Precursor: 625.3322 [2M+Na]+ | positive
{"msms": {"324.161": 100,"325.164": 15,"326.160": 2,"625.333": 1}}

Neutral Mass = 301.1712
Formula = C15H27NO3S
Instrument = Bruker timsTOF Pro 2
Collision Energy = 20 eV
Ccs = 246.3
